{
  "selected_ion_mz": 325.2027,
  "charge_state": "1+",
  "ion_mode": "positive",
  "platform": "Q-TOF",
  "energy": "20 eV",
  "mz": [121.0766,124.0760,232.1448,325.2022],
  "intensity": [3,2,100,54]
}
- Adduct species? [M+H]+
- What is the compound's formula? C19H24N4O
- Formula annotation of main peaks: 232.1448 C13H18N3O+
- Structure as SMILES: Cc1ccc(NC(=O)C2CCN(CCc3ccncc3)CC2)nc1
- Identify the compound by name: N-(5-methylpyridin-2-yl)-1-[2-(pyridin-4-yl)ethyl]piperidine-4-carboxamide
